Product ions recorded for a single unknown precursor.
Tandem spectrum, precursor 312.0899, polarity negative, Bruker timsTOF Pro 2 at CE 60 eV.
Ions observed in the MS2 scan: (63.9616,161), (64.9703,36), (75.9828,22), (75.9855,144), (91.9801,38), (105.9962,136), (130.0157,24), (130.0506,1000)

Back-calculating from [M-H]-, 312.0899 + 1.0073 yields a neutral mass of 313.0972 Da.
Elemental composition C14H19NO5S (-3.9 ppm, RDBE 6), picked from 44 formulas within 10 ppm.
Candidate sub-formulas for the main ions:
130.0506 C5H8NO3-, loss of C9H10O2S
105.9962 C2H4NO2S-, loss of C12H14O3
91.9801 CH2NO2S-, loss of C13H16O3
75.9855 CH2NOS-, loss of C13H16O4
64.9703 HO2S-, loss of C14H17NO3
63.9616 O2S-, loss of C14H18NO3
Explained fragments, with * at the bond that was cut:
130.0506 *N1CCOC(C(=O)O)C1
Final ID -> Cc1cccc(C)c1CS(=O)(=O)N1CCOC(C(=O)O)C1 | C14H19NO5S
